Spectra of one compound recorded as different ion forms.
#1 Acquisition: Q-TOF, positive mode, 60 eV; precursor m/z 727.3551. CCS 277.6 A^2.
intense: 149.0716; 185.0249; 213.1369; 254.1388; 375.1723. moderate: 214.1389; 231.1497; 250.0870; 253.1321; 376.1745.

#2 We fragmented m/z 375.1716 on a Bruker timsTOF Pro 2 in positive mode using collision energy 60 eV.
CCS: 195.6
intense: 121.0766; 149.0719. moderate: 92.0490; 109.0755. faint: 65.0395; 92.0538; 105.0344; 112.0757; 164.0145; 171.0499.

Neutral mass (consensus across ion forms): 352.1829 from 727.3551 as [2M+Na]+, 352.1824 from 375.1716 as [M+Na]+
{"formula": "C18H28N2O3S", "fragments": "from the [2M+Na]+ precursor, 213.1369 C12H18N2Na+, 185.0249 C6H10NaO3S+, 149.0716 C8H9N2O+", "smiles": "Cc1ccn(C(=O)CS(=O)(=O)CC(C)C)c(=NC2CCCCC2)c1"}
